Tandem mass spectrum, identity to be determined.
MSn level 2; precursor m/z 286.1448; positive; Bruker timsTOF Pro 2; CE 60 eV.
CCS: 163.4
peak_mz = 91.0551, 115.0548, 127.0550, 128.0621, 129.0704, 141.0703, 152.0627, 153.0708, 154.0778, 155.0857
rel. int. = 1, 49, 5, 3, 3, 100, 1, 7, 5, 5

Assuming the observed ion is [M+H]+, M is 286.1448 - 1.0073 = 285.1375 Da.
23 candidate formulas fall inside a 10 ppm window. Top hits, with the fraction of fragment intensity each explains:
C17H19NO3 +3.6 ppm, 100%
C15H16FN5 -5.1 ppm, 100%
C10H16FN7O2 +9.0 ppm, 97%
The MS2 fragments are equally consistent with C17H19NO3 and with C15H16FN5; C17H19NO3 is the formula (+3.6 ppm, RDBE 9).
Which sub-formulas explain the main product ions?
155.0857 C12H11+, loss of C5H9NO3
154.0778 C12H10+, loss of C5H10NO3
153.0708 C12H9+, loss of C5H11NO3
141.0703 C11H9+, loss of C6H11NO3
127.0550 C10H7+, loss of C7H13NO3
The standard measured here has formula C17H19NO3 and structure CC(CNC(=O)CCc1ccc2ccccc2c1)C(=O)O.
